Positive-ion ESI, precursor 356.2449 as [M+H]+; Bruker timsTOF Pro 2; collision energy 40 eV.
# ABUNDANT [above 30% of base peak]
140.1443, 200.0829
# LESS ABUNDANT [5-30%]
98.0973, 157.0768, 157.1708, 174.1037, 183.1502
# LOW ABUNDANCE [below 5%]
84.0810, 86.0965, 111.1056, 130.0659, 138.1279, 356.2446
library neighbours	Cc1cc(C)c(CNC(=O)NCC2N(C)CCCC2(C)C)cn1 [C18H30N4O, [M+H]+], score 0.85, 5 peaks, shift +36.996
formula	C20H29N5O
diagnostic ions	84.0810 = tetrahydropyridinium (piperidine type)
smiles	c1(CNC(=O)NC2CCN(CCCC)CC2)ccccc1-n1ccnc1
